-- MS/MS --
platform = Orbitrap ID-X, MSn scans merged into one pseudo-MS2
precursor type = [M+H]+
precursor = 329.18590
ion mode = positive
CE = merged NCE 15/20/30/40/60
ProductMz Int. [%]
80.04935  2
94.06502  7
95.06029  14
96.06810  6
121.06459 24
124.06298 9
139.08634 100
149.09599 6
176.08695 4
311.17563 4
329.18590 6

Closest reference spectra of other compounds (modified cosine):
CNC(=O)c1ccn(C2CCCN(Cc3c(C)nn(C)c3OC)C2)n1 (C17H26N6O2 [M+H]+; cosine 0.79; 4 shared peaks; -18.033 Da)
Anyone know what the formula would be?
C19H24N2O3
What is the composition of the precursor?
C19H25N2O3+
Molecular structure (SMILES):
CCC(CC(=O)Nc1c(C)ccn(C)c1=O)c1ccc(OC)cc1
